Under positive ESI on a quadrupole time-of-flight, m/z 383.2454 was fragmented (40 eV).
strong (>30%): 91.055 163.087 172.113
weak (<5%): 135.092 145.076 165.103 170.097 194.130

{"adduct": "[M+H]+", "formula": "C22H30N4O2", "smiles": "Cc1ncc(C(=O)N(C)CC2(O)CCN(Cc3ccccc3)C2)c(C(C)C)n1"}
